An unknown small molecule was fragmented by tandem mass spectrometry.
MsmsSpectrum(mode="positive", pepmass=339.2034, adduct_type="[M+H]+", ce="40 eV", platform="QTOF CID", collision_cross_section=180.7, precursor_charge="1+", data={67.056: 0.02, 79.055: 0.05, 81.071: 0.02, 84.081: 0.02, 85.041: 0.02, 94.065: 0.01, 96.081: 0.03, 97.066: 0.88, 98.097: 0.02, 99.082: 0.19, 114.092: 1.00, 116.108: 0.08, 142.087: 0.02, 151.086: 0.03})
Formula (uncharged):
C16H26N4O4
Proposed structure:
Cc1noc(C(NC(=O)NC(C)C2CCCO2)C2CCOCC2)n1
